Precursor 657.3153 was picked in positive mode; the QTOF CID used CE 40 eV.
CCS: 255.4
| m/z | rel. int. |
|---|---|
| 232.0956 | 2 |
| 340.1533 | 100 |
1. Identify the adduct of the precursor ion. [2M+Na]+
2. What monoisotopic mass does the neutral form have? 317.1627
3. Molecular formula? C18H23NO4
4. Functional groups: carboxylic acid; amide; methoxy; benzene ring
5. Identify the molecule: 3-({bicyclo[3.1.0]hexan-6-yl}formamido)-2-[(2-methoxyphenyl)methyl]propanoic acid
6. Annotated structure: O=C(NCC(Cc1ccccc1OC)C(=O)O)C1C2CCCC21
